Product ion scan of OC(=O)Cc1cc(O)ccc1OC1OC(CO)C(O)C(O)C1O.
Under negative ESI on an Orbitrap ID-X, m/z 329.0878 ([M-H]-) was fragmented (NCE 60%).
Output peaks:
mz,intensity,formula
55.0184,143,C3H3O-
59.0134,84,C2H3O2-
71.0134,231,C3H3O2-
73.0289,69,C3H5O2-
85.0290,147,C4H5O2-
108.0212,209,C6H4O2-
122.0368,531,C7H6O2-
123.0446,999,C7H7O2-
